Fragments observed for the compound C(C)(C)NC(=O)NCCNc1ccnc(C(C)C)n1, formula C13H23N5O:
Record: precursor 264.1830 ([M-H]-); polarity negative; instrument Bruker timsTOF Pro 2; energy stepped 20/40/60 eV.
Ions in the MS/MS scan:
strong (>30%): 179.131
medium (5-30%): 121.077 136.088 150.103
weak (<5%): 123.093
CCS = 168.6
